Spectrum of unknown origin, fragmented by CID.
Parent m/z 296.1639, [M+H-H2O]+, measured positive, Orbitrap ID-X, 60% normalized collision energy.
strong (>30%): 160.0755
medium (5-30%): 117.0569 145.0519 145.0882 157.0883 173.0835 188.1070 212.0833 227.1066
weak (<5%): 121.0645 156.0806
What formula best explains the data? C19H23NO3. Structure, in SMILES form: COc1ccc(C(O)(c2ccc(OC)cc2)C2CCCN2)cc1.
